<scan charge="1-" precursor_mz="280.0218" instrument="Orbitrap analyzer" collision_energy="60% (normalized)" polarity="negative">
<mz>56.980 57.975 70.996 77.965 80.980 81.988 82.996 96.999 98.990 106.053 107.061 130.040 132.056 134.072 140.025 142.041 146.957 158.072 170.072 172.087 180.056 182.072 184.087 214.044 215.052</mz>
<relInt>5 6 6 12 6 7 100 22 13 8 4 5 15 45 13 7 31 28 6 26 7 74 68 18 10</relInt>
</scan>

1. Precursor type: [M-H]-
2. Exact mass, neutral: 281.0293
3. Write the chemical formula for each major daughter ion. 146.957 C4H3O2S2-, 134.072 C7H8N3-, 82.996 C4H3S-
4. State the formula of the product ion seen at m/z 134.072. C7H8N3-
5. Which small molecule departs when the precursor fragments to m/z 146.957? C7H7N3
6. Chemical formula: C11H11N3O2S2
7. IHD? 8
8. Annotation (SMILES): O=S(=O)(Nc1cnc(C2CC2)nc1)c1ccsc1
